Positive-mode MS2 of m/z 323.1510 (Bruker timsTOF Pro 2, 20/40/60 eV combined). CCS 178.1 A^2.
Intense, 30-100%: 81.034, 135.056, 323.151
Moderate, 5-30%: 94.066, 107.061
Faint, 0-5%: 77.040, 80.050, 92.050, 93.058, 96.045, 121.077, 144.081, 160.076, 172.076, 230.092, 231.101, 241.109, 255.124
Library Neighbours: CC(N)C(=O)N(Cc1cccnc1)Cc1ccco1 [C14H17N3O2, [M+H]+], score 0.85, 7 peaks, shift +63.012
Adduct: [M+H]+
Candidate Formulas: C18H18N4O2 (+2.3 ppm), C10H19F5N4O2 (+2.8 ppm), C17H23ClN2O2 (-3.4 ppm), C10H22N6O4S (+4.3 ppm), C15H24F2O3S (+7.1 ppm); 39 CHNOPSFCl formulas within 10 ppm
Formula: C18H18N4O2
Rdbe: 12
Smiles: O=C(c1n[nH]c2c1CCC2)N(Cc1cccnc1)Cc1ccco1
